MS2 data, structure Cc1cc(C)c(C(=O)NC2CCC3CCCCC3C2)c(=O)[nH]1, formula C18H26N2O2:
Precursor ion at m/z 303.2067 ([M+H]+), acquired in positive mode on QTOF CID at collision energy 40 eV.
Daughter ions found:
81.0712   2 <C6H9+>
94.0664   6 <C6H8N+>
149.0720   6 <C8H9N2O+>
150.0560   100 <C8H8NO2+>
CCS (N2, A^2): 179.3
